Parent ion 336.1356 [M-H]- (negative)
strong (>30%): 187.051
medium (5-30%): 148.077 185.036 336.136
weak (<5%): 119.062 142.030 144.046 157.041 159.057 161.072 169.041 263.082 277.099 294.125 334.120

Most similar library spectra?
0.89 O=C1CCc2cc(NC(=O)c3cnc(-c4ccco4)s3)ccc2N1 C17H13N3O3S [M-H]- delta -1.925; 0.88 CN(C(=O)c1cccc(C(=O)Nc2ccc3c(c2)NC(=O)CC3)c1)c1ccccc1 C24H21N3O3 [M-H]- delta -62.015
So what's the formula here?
C19H19N3O3
Functional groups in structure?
amide, lactam, benzene ring
Structure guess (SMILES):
CN(C)C(=O)c1cccc(C(=O)Nc2ccc3c(c2)NC(=O)CC3)c1
Instrument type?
Bruker timsTOF Pro 2
CE:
40 eV
Collision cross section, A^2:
190.7
